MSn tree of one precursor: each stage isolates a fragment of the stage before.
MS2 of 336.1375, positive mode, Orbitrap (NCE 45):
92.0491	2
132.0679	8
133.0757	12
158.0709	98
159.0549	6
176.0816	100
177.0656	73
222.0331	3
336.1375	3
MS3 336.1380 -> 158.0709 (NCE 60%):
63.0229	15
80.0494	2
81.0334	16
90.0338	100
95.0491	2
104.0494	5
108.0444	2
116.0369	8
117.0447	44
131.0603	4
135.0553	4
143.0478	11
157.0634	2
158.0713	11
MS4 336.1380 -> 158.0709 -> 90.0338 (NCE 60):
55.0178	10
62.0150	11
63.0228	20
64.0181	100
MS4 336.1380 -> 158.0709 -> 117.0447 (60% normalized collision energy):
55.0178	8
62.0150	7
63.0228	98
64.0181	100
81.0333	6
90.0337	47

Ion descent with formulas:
C16H22N3O3S+ -(C7H14O3S)-> C9H8N3+ -(C2H3N)-> C7H5N2+
{"adduct": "[M+H]+", "formula": "C16H21N3O3S", "smiles": "Cn1cnc2cc(C(=O)NS(=O)(=O)CC3CCCCC3)ccc21"}
